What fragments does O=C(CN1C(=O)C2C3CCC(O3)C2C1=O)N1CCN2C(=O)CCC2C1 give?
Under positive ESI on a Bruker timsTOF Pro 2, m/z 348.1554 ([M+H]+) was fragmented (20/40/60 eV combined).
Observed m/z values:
79.0550 3 C6H7+
91.0548 2 C7H7+
95.0498 12 C6H7O+
108.0452 3 C6H6NO+
123.0451 14 C7H7O2+
124.0765 2 C7H10NO+
141.1032 38 C7H13N2O+
152.0716 5 C8H10NO2+
180.0666 50 C9H10NO3+
208.0615 3 C10H10NO4+
348.1558 100 C17H22N3O5+
